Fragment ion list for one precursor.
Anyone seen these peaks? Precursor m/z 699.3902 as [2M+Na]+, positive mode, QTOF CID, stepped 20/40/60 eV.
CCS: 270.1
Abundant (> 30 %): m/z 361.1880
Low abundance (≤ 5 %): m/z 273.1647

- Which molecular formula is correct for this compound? C21H26N2O2
- Assigned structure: CCc1ccc(CCC(=O)NC(C)C(=O)NCc2ccccc2)cc1
